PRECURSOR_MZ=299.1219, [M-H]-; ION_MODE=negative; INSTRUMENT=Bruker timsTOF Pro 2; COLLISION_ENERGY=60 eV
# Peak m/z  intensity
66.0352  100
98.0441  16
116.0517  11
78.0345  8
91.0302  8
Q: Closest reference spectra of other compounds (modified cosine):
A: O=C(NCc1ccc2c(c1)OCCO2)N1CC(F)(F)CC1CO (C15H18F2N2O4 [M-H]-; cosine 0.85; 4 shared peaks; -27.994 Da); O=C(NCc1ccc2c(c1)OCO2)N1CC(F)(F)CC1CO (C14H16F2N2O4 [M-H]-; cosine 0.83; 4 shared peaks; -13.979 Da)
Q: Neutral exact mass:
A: 300.1285
Q: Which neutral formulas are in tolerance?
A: C14H18F2N2O3 (+2.1 ppm), C19H21ClO (+3.6 ppm), C22H17F (-7.5 ppm), C13H20N2O6 (-9.9 ppm), C9H16F4N6O (-10.0 ppm); 37 CHNOPSFCl formulas within 10 ppm
Q: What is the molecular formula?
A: C14H18F2N2O3
Q: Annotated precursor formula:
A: C14H17F2N2O3-
Q: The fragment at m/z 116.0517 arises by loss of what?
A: C9H10FNO2
Q: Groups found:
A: alcohol, methoxy, urea, benzene ring, pyrrolidine
Q: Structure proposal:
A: COc1cccc(CNC(=O)N2CC(F)(F)CC2CO)c1
